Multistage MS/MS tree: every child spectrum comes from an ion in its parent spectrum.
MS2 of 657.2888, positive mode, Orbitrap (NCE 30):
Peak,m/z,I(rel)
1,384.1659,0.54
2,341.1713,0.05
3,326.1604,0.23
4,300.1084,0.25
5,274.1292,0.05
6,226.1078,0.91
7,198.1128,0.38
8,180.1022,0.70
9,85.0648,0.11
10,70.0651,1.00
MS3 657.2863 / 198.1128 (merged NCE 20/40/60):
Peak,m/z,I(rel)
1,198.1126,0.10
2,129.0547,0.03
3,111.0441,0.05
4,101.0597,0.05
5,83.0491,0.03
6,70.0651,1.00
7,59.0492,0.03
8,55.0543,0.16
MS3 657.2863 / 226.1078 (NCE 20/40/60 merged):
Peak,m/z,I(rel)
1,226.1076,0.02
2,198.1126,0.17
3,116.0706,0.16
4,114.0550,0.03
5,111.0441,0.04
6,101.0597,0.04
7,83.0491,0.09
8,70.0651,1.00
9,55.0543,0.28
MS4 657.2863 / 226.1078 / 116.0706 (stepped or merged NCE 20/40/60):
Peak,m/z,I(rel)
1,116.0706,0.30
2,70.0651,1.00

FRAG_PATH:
C30H45N2O14+, minus C20H29NO11 gives C10H16NO3+
C30H45N2O14+, minus C19H29NO10 gives C11H16NO4+, minus C6H6O2 gives C5H10NO2+
1. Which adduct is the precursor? [M+H]+
2. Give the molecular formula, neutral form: C30H44N2O14
3. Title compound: amyloid P-IN-1
4. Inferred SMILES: O=C(OCOC(=O)C1CCCN1C(=O)CCCCC(=O)N1CCCC1C(=O)OCOC(=O)OC1CCOCC1)OC1CCOCC1
